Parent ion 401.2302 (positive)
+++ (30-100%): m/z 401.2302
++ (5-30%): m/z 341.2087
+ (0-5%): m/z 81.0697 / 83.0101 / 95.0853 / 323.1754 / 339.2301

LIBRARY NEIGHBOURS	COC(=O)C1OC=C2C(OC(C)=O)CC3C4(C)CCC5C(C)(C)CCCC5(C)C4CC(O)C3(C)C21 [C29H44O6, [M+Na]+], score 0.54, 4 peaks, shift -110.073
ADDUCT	[M+Na]+
NEUTRAL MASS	378.2406
FORMULA	C22H34O5
RDBE	6
SMILES	CC(=O)OCC1=CCC2C(C)(C)CCCC2(C)C12CCC(C)(CC(=O)O)O2
NAME	17-Acetoxygrindelic acid
MAIN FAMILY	Asteraceae
INSTRUMENT	Orbitrap ID-X, MSn scans merged into one pseudo-MS2
COLLISION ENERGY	stepped or merged NCE 20/40/45/60
